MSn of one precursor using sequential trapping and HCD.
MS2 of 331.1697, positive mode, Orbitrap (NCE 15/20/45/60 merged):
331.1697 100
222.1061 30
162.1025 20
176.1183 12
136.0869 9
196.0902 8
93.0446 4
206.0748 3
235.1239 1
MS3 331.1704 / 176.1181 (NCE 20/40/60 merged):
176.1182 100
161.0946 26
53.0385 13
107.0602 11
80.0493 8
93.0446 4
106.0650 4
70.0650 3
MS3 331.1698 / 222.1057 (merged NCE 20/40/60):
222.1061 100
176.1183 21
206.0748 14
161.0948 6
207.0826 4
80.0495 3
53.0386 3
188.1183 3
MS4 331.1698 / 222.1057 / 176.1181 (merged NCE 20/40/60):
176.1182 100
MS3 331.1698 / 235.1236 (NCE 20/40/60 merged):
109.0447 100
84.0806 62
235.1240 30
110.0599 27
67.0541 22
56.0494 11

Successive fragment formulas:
C16H23N6S+, minus C6H9N3S gives C10H14N3+
C16H23N6S+, minus C5H7N3 gives C11H16N3S+, minus CH2S gives C10H14N3+
Q: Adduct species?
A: [M+H]+
Q: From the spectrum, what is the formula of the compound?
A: C16H22N6S
Q: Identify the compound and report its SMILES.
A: CCc1cc(N2CCN(c3ccnc(C)n3)CC2)nc(SC)n1
